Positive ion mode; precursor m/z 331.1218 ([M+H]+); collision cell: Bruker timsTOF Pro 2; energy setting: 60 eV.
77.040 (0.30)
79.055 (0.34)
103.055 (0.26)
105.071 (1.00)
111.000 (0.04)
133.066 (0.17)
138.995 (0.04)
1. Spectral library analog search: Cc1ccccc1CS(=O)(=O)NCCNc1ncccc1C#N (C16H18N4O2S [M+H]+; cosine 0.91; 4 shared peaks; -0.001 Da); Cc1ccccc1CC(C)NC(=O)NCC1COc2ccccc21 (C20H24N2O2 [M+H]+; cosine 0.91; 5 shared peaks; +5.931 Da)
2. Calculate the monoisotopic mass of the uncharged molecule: 330.1135
3. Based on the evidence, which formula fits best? C18H19ClN2O2
4. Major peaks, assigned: 105.071 C8H9+; 79.055 C6H7+; 77.040 C6H5+
5. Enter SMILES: Cc1ccc(C)c(C(=O)NCCNC(=O)c2ccccc2Cl)c1
6. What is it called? 2-chloro-N-{2-[(2,5-dimethylphenyl)formamido]ethyl}benzamide
